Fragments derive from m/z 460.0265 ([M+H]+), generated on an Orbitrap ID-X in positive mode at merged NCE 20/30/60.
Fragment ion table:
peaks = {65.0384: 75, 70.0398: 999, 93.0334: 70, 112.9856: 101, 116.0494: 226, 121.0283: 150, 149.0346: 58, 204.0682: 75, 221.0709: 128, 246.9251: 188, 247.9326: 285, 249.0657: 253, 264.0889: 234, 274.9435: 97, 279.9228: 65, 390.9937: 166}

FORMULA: C18H14IN5O2
SMILES: COc1cc(C=Nn2cnnc2)cc(I)c1OCc1ccccc1C#N
